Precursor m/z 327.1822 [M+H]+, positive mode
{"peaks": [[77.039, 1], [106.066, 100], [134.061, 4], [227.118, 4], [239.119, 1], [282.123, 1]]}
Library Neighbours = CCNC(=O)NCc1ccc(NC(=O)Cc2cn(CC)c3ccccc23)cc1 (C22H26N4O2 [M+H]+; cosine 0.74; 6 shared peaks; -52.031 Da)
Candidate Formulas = C9H24FN8O2P (+1.6 ppm), C18H22N4O2 (+2.0 ppm), C10H26N6O4S (+4.0 ppm), C14H30O6S (-4.2 ppm); 33 CHNOPSFCl formulas within 10 ppm
Formula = C18H22N4O2
Rdbe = 10
Smiles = CCNC(=O)NCc1ccc(NC(=O)CCc2cccnc2)cc1
Instrument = Bruker timsTOF Pro 2
Collision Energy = 40 eV
Ccs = 173.5
